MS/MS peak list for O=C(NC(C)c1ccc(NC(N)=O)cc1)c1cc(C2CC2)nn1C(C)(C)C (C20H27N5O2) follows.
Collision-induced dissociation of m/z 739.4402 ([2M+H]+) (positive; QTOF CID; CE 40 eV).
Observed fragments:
120.0808 6 C8H10N+
152.0819 6 C7H10N3O+
163.0871 100 C9H11N2O+
208.1448 18 C11H18N3O+
